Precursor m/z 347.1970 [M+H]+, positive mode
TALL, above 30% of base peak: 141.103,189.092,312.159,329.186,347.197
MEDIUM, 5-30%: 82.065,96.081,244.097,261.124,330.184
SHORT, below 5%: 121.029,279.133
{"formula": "C19H26N2O4", "fragments": "329.186 C19H25N2O3+, 189.092 C12H13O2+, 141.103 C7H13N2O+", "groups": "amide, alcohol, benzene ring, piperidine", "smiles": "NC(=O)CC1(O)CCCN(C(=O)c2cccc(OC3CCCC3)c2)C1", "instrument": "Bruker timsTOF Pro 2", "collision_energy": "20 eV", "ccs": "189.5"}
